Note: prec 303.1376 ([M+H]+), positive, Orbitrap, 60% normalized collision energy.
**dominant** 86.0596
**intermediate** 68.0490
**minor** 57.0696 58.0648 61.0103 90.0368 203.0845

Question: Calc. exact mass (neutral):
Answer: 302.1300
Question: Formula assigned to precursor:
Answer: C13H23N2O4S+
Question: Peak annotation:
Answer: 86.0596 C4H8NO+, 68.0490 C4H6N+, 58.0648 C3H8N+
Question: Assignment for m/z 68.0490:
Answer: C4H6N+
Question: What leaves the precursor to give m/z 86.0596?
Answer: C9H15NO3S
Question: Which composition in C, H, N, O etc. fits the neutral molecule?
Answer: C13H22N2O4S
Question: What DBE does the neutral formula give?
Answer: 4
Question: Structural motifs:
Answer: amide, alcohol, carbamate, thioether, pyrrolidine
Question: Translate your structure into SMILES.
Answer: CC(C)(C)OC(=O)N1CC(O)CC1C(=O)N1CCSC1
